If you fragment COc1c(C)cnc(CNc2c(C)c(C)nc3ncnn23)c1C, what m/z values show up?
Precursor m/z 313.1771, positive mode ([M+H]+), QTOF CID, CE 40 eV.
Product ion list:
77.0387 16
79.0545 2
91.0545 9 C7H7+
93.0700 33
94.0416 2
120.0811 100 C8H10N+
135.0681 2 C6H7N4+
136.0759 8 C8H10NO+
138.0916 4 C8H12NO+
149.0820 4 C7H9N4+
150.0918 55 C9H12NO+
164.0932 6 C7H10N5+
165.1014 5 C9H13N2O+
176.0927 5 C8H10N5+
CCS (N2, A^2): 176.4
